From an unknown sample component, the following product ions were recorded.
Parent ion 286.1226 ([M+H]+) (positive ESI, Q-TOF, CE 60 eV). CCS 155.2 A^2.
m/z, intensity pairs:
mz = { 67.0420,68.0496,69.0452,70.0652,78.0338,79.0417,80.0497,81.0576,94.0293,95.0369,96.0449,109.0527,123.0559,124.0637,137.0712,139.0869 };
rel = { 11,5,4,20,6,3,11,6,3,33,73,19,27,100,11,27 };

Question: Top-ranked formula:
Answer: C12H19N3O3S
Question: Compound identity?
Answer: 3-{[(3S)-1-methanesulfonylpyrrolidin-3-yl]oxy}-N,N-dimethylpyridin-2-amine
Question: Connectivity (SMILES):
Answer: CN(C)c1ncccc1OC1CCN(S(C)(=O)=O)C1
